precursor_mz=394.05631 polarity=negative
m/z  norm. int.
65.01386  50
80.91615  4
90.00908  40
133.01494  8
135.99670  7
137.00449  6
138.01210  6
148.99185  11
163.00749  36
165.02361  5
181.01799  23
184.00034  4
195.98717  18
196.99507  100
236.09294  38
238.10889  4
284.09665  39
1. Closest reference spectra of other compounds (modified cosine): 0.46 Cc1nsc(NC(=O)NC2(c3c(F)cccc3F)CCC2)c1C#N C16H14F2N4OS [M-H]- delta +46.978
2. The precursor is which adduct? [M+Cl]-
3. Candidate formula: C16H17N5OS2
4. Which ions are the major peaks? 184.00034 C6H6N3S2-, 165.02361 C6H5N4S-
5. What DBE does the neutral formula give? 11
6. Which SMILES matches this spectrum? CSc1nc(N)nc(SCC(=O)Nc2c(C)cccc2C)c1C#N
7. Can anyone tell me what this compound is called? 2-{[2-amino-5-cyano-6-(methylsulfanyl)-4-pyrimidinyl]sulfanyl}-N-(2,6-dimethylphenyl)acetamide
8. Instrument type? Orbitrap ID-X
9. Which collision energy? 60% (normalized)
